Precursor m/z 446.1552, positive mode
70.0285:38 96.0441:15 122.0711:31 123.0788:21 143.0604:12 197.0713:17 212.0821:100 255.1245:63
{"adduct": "[M+H]+", "neutral_mass": "445.1474", "candidate_formulas": "C13H27N5O10S (+0.1 ppm), C20H18F3N7O2 (+1.2 ppm), C24H26Cl2FN3 (-1.9 ppm), C15H28ClN3O10 (+3.6 ppm); 108 CHNOPSFCl formulas within 5 ppm", "formula": "C20H18F3N7O2", "name": "Acrizanib", "smiles": "CNCc1cc(Oc2ccc3c(ccn3C(=O)Nc3cc(C(F)(F)F)n(C)n3)c2)ncn1", "instrument": "Orbitrap ID-X", "collision_energy": "NCE 45%"}
